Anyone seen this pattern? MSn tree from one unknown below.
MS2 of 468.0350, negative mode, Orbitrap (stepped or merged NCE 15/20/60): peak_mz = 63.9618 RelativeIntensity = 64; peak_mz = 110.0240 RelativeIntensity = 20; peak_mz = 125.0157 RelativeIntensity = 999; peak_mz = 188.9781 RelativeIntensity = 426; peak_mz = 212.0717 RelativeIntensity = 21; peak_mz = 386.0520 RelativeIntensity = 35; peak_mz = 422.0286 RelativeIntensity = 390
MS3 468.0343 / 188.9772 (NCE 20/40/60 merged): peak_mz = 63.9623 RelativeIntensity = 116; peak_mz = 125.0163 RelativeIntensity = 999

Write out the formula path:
C20H19ClNO6S2-, minus C13H13NO4S gives C7H6ClO2S-
Precursor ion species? [M+HCOO]-
Based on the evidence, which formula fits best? C19H18ClNO4S2
Putative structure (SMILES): c1(C(=O)NCCc2cccs2)ccc(CS(=O)(=O)Cc2ccccc2Cl)o1
